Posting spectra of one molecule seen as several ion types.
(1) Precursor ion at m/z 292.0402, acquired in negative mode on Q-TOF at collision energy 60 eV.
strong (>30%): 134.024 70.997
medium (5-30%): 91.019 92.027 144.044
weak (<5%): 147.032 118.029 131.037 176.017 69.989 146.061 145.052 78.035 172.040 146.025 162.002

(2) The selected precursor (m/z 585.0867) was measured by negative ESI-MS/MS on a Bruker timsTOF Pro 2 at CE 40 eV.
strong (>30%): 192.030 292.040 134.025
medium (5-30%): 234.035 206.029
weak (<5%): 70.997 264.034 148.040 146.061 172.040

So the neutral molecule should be 293.0475 from 292.0402 as [M-H]-; 293.0470 from 585.0867 as [2M-H]-.
FORMULA: C12H11N3O4S
FRAGMENTS: from the [M-H]- precursor, 147.032 C8H5NO2-; 134.024 C7H4NO2-; 131.037 C8H5NO-; 118.029 C7H4NO-; 91.019 C6H3O-
NAME: 2-[3-(4-methyl-1,2,3-thiadiazole-5-amido)phenoxy]acetic acid
SMILES: Cc1nnsc1C(=O)Nc1cccc(OCC(=O)O)c1
